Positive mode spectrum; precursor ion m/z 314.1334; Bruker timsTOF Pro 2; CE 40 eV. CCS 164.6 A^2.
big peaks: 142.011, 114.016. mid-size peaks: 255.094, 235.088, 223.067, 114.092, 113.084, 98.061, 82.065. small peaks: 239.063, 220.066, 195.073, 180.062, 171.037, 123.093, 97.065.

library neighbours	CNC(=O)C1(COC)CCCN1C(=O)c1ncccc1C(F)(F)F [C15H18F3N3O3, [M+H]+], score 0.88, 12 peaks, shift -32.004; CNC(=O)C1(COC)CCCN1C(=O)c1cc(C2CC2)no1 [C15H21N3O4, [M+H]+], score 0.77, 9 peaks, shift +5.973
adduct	[M+H]+
formula	C14H17F2N3O3
fragments	142.011 C6H2F2NO+; 114.016 C5H2F2N+; 113.084 C6H11NO+
groups	amide, methoxy, pyridine, pyrrolidine, aryl fluoride
smiles	CNC(=O)C1(COC)CCCN1C(=O)c1ncc(F)cc1F
